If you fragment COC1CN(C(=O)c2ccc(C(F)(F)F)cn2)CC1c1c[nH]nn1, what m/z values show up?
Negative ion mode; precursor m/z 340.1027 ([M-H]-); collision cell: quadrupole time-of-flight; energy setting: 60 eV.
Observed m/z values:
m/z	76.019	86.003	91.030	94.041	104.038	105.046	106.010	106.041	118.041	123.044	126.016	133.052	146.023	165.045	171.018	185.052
RelativeIntensity	183	170	139	288	228	341	634	122	172	132	1000	117	337	194	123	134
ion	C5H2N-	C6N-	C5H3N2-	C4H4N3-	-	C6H5N2-	C6HFN-	C5H4N3-	C6H4N3-	-	C6H2F2N-	C6H5N4-	C6H3F3N-	-	C7H2F3N2-	-
CCS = 175.6
